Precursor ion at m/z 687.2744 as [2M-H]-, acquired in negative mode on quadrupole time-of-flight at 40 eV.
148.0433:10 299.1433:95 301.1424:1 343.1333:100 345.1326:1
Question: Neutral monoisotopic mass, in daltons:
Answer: 344.1406
Question: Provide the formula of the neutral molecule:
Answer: C15H24N2O5S
Question: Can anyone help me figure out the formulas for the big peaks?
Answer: 343.1333 C15H23N2O5S-; 299.1433 C14H23N2O3S-; 148.0433 C5H10NO2S-
Question: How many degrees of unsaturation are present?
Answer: 5
Question: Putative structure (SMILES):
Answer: O=C(O)C1(C(=O)N2CCCC(S(=O)(=O)NC3CCCC3)C2)CC1
